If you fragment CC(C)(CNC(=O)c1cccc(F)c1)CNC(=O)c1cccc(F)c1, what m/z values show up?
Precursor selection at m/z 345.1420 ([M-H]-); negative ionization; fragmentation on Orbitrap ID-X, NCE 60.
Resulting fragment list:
138.0360 16 C7H5FNO-
95.0299 59 C6H4F-
75.0237 11 C6H3-
41.9981 100 CNO-
